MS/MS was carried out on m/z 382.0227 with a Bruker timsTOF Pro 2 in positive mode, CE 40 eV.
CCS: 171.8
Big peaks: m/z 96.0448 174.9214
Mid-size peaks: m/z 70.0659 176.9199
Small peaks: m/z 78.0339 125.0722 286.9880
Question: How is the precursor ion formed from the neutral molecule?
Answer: [M+H]+
Question: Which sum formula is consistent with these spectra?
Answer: C15H16BrN3O2S
Question: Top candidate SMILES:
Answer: O=C(NCc1cc(Br)cs1)N1CCC(Oc2ccncc2)C1
